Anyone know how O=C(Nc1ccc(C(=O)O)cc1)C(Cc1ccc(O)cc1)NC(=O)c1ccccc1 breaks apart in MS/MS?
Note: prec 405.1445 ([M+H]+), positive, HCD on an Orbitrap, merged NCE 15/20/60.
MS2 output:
n,mz,I,ion
1,77.0383,2,C6H5+
2,95.0487,13,C6H7O+
3,105.0331,100,C7H5O+
4,240.1018,82,C15H14NO2+
5,268.0965,24,C16H14NO3+
